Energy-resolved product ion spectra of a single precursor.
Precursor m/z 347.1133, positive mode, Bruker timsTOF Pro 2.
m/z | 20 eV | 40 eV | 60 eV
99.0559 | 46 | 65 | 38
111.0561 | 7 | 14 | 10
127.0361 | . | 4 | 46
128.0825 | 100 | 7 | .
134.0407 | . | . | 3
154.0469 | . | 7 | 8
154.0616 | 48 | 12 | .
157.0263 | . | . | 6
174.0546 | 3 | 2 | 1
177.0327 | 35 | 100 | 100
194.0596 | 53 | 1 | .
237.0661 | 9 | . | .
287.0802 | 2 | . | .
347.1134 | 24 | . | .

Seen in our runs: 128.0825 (C5H10N3O+) tops the low-energy scan, 177.0327 (C8H5F4+) tops the high-energy scan.
Precursor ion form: [M+H]+
Fragment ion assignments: 177.0327 C8H5F4+, 154.0616 C6H8N3O2+, 128.0825 C5H10N3O+, 99.0559 C4H7N2O+
State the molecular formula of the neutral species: C14H14F4N4O2
Any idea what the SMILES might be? Cc1noc(CCNC(=O)NCc2ccc(F)cc2C(F)(F)F)n1
Molecule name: 1-{[4-fluoro-2-(trifluoromethyl)phenyl]methyl}-3-[2-(3-methyl-1,2,4-oxadiazol-5-yl)ethyl]urea
